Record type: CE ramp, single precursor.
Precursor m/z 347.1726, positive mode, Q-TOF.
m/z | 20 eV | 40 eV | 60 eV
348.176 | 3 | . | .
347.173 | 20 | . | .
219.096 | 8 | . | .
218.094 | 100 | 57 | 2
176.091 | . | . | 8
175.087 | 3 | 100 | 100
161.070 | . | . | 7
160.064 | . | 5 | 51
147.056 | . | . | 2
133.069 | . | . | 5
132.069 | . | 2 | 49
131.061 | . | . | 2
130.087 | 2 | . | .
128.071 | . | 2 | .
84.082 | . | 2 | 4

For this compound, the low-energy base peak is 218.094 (C11H12N3O2+) and the high-energy base peak is 175.087 (C10H11N2O+).
What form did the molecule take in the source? [M+H]+
What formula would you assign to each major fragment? 218.094 C11H12N3O2+; 175.087 C10H11N2O+; 160.064 C9H8N2O+; 132.069 C8H8N2+
Deduce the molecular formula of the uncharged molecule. C17H22N4O4
Elucidated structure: COc1ccc2c(c1)nc(CNC(=O)N1CCCC(C(=O)O)C1)n2C
